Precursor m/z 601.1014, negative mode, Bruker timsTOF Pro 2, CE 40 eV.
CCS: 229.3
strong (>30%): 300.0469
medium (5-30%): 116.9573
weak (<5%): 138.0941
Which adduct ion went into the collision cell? [2M-H]-. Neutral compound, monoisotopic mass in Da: 301.0539. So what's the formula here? C13H16ClNO3S. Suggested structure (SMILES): O=C(O)CCC1CCCN(C(=O)c2sccc2Cl)C1.
